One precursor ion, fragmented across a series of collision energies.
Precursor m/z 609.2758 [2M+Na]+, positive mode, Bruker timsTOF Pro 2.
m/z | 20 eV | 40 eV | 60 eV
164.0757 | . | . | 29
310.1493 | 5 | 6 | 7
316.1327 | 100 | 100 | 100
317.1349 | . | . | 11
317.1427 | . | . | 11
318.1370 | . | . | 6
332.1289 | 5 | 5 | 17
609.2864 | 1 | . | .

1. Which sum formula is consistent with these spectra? C16H20FNO3
2. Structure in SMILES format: CC1CCC(CO)CN1C(=O)C1Cc2cc(F)ccc2O1
